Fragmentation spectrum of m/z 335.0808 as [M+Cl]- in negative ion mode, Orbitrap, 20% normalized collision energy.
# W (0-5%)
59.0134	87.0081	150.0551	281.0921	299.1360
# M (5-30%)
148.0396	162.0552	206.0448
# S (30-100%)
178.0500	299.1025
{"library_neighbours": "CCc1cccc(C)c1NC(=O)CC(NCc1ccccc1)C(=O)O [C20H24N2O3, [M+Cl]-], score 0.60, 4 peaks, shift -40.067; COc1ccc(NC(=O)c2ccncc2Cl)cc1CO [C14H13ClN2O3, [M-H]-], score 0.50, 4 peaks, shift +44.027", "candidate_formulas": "C16H22ClFS (-0.3 ppm), C16H16N2O4 (+1.3 ppm), C13H20ClF3O2 (+3.4 ppm); 21 CHNOPSFCl formulas within 5 ppm", "formula": "C16H16N2O4", "fragments": "299.1025 C16H15N2O4-", "class": "Benzenoids > Benzene and substituted derivatives", "smiles": "O=C(Nc1ccccc1)C(O)C(O)C(=O)Nc1ccccc1"}
